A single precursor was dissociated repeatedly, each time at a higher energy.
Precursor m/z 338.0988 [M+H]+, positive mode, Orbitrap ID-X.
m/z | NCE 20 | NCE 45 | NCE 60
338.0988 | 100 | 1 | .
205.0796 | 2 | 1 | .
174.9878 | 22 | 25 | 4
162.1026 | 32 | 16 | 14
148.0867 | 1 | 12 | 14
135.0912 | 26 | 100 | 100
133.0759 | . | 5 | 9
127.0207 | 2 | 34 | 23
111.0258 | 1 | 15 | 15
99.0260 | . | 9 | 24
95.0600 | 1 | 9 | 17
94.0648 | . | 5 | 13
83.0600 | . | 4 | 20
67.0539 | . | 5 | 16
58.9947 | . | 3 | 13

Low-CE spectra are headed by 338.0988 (C15H20N3O2S2+); high-CE spectra are headed by 135.0912 (C8H11N2+).
Formula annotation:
C15H19N3O2S2
Give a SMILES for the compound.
Cc1cc(C)c(S(=O)(=O)N2CCC=C(c3cnn(C)c3)C2)s1
